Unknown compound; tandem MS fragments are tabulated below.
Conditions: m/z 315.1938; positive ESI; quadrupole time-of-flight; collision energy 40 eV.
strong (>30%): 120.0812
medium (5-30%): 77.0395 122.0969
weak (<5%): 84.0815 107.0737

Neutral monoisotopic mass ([M+H]+): 315.1938 - 1.0073 = 314.1865 Da
formula_candidates=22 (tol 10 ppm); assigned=C16H22N6O; error=+3.2 ppm; rdbe=9
Major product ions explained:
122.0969 C8H12N+, loss of C8H11N5O
120.0812 C8H10N+, loss of C8H13N5O
107.0737 C7H9N+, loss of C9H14N5O
84.0815 C5H10N+, loss of C11H13N5O; tetrahydropyridinium (piperidine type)
77.0395 C6H5+, loss of C10H18N6O
Putative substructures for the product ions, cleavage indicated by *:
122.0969 *Cc1ccc(C)nc1C
120.0812 *Cc1ccc(C)nc1C
107.0737 *c1ccc(C)nc1C
84.0815 *C1CCCN(*)C1
Thus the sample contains 1-{1-[(2,6-dimethylpyridin-3-yl)methyl]piperidin-3-yl}-1H-1,2,4-triazole-3-carboxamide (C16H22N6O), drawn as Cc1ccc(CN2CCCC(n3cnc(C(N)=O)n3)C2)c(C)n1.
